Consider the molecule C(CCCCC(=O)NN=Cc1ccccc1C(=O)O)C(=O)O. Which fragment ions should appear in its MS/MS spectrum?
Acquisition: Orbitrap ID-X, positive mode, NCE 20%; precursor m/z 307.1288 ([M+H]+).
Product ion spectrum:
147.0554 100 C8H7N2O+
271.1080 83 C15H15N2O3+
227.1182 45 C14H15N2O+
133.0285 18 C8H5O2+
125.0598 11 C7H9O2+
165.0661 10 C8H9N2O2+
225.1027 9 C14H13N2O+
173.0348 8 C9H5N2O2+
132.0445 7 C8H6NO+
289.1189 7 C15H17N2O4+
243.1132 6 C14H15N2O2+
149.0711 5 C8H9N2O+
